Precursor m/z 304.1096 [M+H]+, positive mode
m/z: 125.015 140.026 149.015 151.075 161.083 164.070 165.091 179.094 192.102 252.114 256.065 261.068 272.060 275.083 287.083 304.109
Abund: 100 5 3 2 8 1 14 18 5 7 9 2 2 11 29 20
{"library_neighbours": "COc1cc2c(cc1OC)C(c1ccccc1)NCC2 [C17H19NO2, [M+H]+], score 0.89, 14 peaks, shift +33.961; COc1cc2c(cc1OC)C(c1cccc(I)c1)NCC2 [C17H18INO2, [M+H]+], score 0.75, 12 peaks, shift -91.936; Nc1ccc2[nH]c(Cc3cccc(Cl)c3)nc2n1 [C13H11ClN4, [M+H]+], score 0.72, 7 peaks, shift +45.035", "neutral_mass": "303.1026", "formula": "C17H18ClNO2", "diagnostic_ions": "125.015 = chlorobenzyl", "smiles": "COc1cc2c(cc1OC)C(c1ccc(Cl)cc1)NCC2", "name": "1-(4-chlorophenyl)-6,7-dimethoxy-1,2,3,4-tetrahydroisoquinoline", "instrument": "Orbitrap ID-X", "collision_energy": "30% (normalized)"}
